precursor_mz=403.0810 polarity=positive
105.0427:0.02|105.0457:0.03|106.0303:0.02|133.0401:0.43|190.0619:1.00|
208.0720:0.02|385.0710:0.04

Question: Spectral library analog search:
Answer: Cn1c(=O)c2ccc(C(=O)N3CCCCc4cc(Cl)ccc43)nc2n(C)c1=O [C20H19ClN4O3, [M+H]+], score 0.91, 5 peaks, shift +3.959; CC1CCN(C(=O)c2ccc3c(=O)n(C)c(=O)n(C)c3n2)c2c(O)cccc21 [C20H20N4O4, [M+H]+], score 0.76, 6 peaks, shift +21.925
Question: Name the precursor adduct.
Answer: [M+H]+
Question: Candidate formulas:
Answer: C18H15ClN4O5 (+1.6 ppm), C11H17F2N4O8P (-3.7 ppm), C9H11F5N10OS (-5.2 ppm), C11H15ClF4N8S (-6.9 ppm), C12H19ClF4O8 (+8.1 ppm); 242 CHNOPSFCl formulas within 10 ppm
Question: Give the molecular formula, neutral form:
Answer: C18H15ClN4O5
Question: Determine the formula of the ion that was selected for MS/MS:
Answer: C18H16ClN4O5+
Question: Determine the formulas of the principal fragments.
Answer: 385.0710 C18H14ClN4O4+; 190.0619 C9H8N3O2+
Question: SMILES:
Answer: COC(=O)c1ccc(Cl)c(NC(=O)c2ccc3c(=O)n(C)c(=O)n(C)c3n2)c1
Question: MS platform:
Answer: Bruker timsTOF Pro 2
Question: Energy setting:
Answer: 40 eV
Question: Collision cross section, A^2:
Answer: 196.3
